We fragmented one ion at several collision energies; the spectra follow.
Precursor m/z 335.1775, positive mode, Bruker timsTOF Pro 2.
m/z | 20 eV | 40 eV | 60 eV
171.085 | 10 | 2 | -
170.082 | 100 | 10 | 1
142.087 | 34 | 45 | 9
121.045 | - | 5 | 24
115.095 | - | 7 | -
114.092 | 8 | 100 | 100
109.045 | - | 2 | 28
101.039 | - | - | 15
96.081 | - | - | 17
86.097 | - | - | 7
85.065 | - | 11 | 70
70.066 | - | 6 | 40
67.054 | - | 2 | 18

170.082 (C8H12NO3+) dominates at low energy and 114.092 (C6H12NO+) at high energy.
What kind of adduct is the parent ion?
[M+H]+
Which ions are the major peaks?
170.082 C8H12NO3+; 142.087 C7H12NO2+; 121.045 C8H6F+; 114.092 C6H12NO+; 109.045 C7H6F+; 96.081 C6H10N+; 85.065 C5H9O+; 70.066 C4H8N+
State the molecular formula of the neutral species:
C18H23FN2O3
Structure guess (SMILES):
C1CCCN(CC(=O)NCC2(c3ccc(F)cc3)CC2)C(=O)C1O
